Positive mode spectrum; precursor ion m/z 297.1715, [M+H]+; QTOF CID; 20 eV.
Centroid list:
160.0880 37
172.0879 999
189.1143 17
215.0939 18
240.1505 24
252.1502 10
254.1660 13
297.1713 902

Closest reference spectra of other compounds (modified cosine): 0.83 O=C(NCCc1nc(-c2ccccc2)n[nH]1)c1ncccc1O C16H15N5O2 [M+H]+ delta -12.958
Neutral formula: C17H20N4O
Precursor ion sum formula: C17H21N4O+
Rings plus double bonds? 10
Enter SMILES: Cc1nc(-c2cccc(CNC(=O)C3CC3C3CC3)c2)n[nH]1
